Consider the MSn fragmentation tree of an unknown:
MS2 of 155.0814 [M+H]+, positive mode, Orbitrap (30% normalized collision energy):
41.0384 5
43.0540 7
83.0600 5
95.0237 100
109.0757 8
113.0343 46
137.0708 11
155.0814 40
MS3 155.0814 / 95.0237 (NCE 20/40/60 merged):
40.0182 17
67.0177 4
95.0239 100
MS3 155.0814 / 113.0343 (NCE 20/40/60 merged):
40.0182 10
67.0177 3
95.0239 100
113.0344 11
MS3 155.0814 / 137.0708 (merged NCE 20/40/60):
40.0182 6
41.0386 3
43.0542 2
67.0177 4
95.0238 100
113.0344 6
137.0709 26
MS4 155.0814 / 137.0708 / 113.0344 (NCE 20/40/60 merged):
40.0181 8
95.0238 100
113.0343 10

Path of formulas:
C7H11N2O2+, minus C3H8O gives C4H3N2O+
C7H11N2O2+, minus C3H6 gives C4H5N2O2+
C7H11N2O2+, minus H2O gives C7H9N2O+
formula	C7H10N2O2
smiles	CC(C)n1ccc(C(=O)O)n1
